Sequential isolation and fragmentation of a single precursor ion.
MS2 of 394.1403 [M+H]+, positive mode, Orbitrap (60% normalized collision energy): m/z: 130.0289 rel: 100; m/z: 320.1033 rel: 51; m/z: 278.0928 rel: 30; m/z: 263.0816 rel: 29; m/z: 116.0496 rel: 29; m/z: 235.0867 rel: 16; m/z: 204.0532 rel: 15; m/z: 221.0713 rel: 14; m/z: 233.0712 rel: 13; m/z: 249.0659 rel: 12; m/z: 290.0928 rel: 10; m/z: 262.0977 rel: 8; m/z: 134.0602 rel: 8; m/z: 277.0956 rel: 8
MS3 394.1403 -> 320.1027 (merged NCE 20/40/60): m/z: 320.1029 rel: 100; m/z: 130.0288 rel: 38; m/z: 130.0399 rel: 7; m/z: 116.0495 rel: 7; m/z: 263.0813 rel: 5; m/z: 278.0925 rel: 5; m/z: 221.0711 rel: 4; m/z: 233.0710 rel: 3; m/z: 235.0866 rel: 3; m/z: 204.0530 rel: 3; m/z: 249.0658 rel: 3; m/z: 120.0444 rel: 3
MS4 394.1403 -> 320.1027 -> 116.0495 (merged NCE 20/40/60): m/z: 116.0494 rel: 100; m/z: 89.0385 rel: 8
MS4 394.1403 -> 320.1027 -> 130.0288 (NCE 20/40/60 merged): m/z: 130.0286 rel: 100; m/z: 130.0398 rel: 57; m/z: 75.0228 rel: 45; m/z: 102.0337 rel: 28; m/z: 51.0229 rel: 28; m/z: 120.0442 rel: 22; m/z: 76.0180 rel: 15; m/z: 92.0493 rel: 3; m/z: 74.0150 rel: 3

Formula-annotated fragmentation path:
C21H20N3O5+ -(C3H6O2)-> C18H14N3O3+ -(C10H8N2O3)-> C8H6N+
C21H20N3O5+ -(C3H6O2)-> C18H14N3O3+ -(C10H10N2O2)-> C8H4NO+
Formula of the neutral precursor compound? C21H19N3O5. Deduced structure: c1cccc2c(=O)n(CC(=O)OCC)nc(-c3ccc4c(c3)N(C)C(=O)CO4)c12. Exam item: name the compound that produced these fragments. ethyl (4-(4-methyl-3-oxo-3,4-dihydro-2H-1,4-benzoxazin-6-yl)-1-oxo-2(1H)-phthalazinyl)acetate.
